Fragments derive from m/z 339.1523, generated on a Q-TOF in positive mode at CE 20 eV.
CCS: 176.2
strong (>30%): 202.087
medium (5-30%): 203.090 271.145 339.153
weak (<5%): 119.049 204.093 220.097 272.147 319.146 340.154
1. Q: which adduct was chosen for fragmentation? [M+H]+
2. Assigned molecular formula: C17H20F2N2O3
3. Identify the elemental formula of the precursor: C17H21F2N2O3+
4. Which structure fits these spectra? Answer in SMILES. O=C1CCCN1Cc1cccc(C(=O)N2CCC(OC(F)F)C2)c1
